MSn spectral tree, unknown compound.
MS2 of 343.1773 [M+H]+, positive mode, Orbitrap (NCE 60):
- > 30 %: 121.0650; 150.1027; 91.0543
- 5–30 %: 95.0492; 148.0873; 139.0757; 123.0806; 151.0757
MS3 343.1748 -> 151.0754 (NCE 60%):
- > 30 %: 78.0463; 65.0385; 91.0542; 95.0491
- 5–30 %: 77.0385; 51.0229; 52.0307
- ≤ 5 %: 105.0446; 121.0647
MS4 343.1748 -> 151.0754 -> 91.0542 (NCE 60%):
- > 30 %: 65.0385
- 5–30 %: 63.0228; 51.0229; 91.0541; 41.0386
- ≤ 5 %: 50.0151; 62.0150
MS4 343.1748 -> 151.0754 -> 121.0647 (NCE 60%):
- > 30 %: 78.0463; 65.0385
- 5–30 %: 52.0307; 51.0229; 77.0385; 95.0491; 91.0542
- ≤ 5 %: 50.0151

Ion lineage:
C18H23N4O3+ -(C9H12N4O)-> C9H11O2+ -(C2H4O2)-> C7H7+
C18H23N4O3+ -(C9H12N4O)-> C9H11O2+ -(CH2O)-> C8H9O+
{"formula": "C18H22N4O3", "smiles": "COc1ccc(OC)cc1CNC(=O)c1ccnc(N2CCCC2)n1", "name": "N-[(2,5-dimethoxyphenyl)methyl]-2-(pyrrolidin-1-yl)pyrimidine-4-carboxamide"}
